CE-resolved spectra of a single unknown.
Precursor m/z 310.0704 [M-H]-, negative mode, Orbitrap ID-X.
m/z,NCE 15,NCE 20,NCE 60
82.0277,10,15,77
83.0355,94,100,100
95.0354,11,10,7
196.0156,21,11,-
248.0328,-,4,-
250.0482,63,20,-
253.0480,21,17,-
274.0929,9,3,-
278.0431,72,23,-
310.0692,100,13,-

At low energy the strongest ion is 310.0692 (C12H13ClN5O3-), but at high energy 83.0355 (C2H3N4-) outgrows it.
{"fragments": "278.0431 C11H9ClN5O2-; 253.0480 C10H10ClN4O2-; 250.0482 C10H9ClN5O-; 95.0354 C3H3N4-; 83.0355 C2H3N4-", "formula": "C12H14ClN5O3", "smiles": "COc1cc(CNc2ncn[nH]2)cc(Cl)c1OCC(N)=O", "name": "2-{2-chloro-6-methoxy-4-[(1H-1,2,4-triazol-3-ylamino)methyl]phenoxy}acetamide"}
